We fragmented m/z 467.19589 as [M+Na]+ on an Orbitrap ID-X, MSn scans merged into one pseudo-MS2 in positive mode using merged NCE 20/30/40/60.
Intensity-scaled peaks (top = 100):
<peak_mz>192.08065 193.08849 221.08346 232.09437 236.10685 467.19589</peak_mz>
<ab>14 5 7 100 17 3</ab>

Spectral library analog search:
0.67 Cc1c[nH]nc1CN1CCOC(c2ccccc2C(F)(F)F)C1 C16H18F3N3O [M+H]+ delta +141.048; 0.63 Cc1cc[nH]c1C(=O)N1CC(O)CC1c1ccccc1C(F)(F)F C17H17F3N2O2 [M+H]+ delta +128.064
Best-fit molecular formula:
C27H28N2O4
What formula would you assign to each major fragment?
236.10685 C16H14NO+; 232.09437 C11H15NNaO3+; 221.08346 C15H11NO+; 193.08849 C14H11N+; 192.08065 C14H10N+
Tentative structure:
CCN(C(=O)COc1ccccc1OC)C(c1ccc(OC)cc1)c1c[nH]c2ccccc12
